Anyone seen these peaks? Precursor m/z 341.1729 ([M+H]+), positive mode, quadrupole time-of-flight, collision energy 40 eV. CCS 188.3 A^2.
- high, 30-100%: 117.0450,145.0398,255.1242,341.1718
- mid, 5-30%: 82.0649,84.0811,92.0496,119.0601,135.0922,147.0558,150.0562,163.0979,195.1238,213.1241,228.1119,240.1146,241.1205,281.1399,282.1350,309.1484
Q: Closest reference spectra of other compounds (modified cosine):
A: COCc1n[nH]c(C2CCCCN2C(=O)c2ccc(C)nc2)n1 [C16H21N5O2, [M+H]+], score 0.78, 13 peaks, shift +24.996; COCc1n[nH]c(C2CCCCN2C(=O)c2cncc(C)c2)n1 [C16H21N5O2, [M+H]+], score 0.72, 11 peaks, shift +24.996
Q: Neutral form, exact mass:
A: 340.1648
Q: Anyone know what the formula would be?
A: C17H20N6O2
Q: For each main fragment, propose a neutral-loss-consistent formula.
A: 241.1205 C12H13N6+; 228.1119 C13H14N3O+; 195.1238 C9H15N4O+; 147.0558 C8H7N2O+; 145.0398 C8H5N2O+; 135.0922 C8H11N2+; 117.0450 C7H5N2+; 82.0649 C5H8N+
Q: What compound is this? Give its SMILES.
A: COCc1n[nH]c(C2CCCCN2C(=O)c2ccc3cncn3c2)n1
Q: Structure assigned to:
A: 1-{imidazo[1,5-a]pyridine-6-carbonyl}-2-[3-(methoxymethyl)-1H-1,2,4-triazol-5-yl]piperidine
